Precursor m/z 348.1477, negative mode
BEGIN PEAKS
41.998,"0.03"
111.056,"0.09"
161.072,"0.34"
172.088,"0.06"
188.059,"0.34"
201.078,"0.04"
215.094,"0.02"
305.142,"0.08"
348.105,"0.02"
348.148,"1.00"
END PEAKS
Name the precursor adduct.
[M-H]-
Mass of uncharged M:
349.1539
Candidate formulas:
C10H26Cl2FN7O (-2.9 ppm), C19H19N5O2 (+3.2 ppm), C11H20F5N5O2 (+3.6 ppm); 27 CHNOPSFCl formulas within 5 ppm
From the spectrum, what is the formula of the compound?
C19H19N5O2
How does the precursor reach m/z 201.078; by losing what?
C9H9NO
Translate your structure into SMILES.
Cc1ccccc1NC(=O)Cn1nc(-c2cccnc2)n(C2CC2)c1=O
Instrument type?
Orbitrap ID-X
Which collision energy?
NCE 20
